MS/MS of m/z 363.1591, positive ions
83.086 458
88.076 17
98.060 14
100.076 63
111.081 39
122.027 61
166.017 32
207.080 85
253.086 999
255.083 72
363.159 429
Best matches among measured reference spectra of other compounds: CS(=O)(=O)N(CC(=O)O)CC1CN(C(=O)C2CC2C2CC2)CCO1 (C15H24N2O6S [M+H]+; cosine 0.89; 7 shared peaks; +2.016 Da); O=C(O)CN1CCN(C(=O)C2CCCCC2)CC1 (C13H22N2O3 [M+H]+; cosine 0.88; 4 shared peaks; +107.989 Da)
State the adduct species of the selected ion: [M+H]+
exact_mass_neutral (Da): 362.1512
Which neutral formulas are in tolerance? C15H26N2O6S (+1.8 ppm), C16H19F5N4 (-3.2 ppm), C10H27ClN6O4S (+4.2 ppm), C21H27FS2 (-5.5 ppm); 88 CHNOPSFCl formulas within 10 ppm
Formula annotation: C15H26N2O6S
Suggested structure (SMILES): C(=O)(O)CN(CC1CN(C(=O)C2CCCCC2)CCO1)S(C)(=O)=O
Which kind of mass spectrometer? Bruker timsTOF Pro 2
Which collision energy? stepped 20/40/60 eV
CCS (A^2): 179.5
